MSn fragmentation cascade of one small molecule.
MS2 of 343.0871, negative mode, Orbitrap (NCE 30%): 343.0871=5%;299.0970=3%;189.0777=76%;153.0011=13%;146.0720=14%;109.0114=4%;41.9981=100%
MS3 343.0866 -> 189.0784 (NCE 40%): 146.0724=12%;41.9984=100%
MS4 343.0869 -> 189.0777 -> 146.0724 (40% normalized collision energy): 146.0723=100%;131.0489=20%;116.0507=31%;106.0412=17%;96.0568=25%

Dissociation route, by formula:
C16H15N4O3S- -(C7H6O2S)-> C9H9N4O- -(CHNO)-> C8H8N3-
Adduct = [M-H]-
Formula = C16H16N4O3S
Smiles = Cc1cc2ncc(C(=O)NC(CC(=O)O)c3cccs3)c(C)n2n1
